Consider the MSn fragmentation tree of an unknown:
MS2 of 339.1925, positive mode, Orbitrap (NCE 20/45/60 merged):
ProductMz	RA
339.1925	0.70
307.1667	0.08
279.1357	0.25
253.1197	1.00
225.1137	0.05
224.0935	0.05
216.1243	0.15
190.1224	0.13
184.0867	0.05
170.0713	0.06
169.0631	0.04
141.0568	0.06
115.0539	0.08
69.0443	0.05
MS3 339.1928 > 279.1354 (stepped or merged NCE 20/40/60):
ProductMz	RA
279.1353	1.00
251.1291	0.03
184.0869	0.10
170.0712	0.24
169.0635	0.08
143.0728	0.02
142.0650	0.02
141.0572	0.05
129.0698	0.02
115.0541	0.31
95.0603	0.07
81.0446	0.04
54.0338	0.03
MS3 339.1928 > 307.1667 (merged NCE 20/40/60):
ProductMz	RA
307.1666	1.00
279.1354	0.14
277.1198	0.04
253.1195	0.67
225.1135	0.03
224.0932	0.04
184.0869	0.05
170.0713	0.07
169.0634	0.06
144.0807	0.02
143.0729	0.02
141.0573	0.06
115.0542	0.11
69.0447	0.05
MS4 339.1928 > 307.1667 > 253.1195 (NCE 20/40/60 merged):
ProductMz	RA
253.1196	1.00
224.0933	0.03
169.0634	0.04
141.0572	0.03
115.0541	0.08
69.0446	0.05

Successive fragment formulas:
C18H23N6O+ -(C3H8O)-> C15H15N6+
C18H23N6O+ -(CH4O)-> C17H19N6+ -(C4H6)-> C13H13N6+
1. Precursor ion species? [M+H]+
2. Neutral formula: C18H22N6O
3. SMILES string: COC1CCN(c2nnc(-c3cc(-c4ccccc4)n[nH]3)n2C)CC1
